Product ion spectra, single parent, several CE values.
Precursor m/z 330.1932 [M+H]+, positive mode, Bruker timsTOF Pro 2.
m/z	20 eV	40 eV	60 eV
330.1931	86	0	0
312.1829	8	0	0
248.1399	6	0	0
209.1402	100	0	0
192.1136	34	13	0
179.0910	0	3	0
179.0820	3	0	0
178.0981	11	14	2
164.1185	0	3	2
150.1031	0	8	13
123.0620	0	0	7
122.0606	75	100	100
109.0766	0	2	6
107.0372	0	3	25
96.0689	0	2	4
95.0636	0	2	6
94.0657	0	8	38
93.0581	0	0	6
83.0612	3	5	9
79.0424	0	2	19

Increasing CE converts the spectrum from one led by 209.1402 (C10H17N4O+) to one led by 122.0606 (C7H8NO+).
Assigned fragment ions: 209.1402 C10H17N4O+; 192.1136 C10H14N3O+; 178.0981 C9H12N3O+; 150.1031 C8H12N3+; 122.0606 C7H8NO+; 94.0657 C6H8N+; 79.0424 C5H5N+. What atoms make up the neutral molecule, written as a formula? C17H23N5O2. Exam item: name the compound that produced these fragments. 2-ethyl-N-[(2R,3R)-1-methyl-2-(1-methyl-1H-imidazol-2-yl)-6-oxopiperidin-3-yl]-1H-pyrrole-3-carboxamide. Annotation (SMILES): CCc1[nH]ccc1C(=O)NC1CCC(=O)N(C)C1c1nccn1C.
